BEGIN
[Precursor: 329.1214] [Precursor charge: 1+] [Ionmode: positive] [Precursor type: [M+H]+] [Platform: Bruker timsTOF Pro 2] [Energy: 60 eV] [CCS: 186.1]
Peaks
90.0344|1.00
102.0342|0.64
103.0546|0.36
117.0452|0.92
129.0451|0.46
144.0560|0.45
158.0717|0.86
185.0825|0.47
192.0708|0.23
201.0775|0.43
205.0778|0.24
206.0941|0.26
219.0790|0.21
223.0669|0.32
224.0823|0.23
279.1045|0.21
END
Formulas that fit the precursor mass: C17H14F2N4O (+1.7 ppm), C10H17N8O3P (-6.1 ppm), C13H20ClF3N2O2 (-7.4 ppm), C14H24ClF2O2P (-8.9 ppm); 63 CHNOPSFCl formulas within 10 ppm. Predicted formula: C17H14F2N4O. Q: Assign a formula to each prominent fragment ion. 185.0825 C10H9N4+; 158.0717 C9H8N3+; 129.0451 C8H5N2+; 102.0342 C7H4N+; 90.0344 C6H4N+. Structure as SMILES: Cc1nc(-c2cccc(NC(=O)C(F)(F)c3ccccc3)c2)n[nH]1.
